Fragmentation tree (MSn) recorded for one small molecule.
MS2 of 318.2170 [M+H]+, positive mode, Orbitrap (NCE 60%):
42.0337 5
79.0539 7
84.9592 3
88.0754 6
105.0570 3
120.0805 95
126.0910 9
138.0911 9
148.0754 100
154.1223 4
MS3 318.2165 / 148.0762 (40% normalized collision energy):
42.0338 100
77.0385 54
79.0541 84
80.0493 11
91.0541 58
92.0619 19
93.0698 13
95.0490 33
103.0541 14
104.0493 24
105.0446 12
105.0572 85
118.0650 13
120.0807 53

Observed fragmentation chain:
C18H28N3O2+, minus C9H18N2O gives C9H10NO+
Which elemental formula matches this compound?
C18H27N3O2
SMILES:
c1(N(C)C)cccc(C(=O)NCC2(N3CCOCC3)CCC2)c1
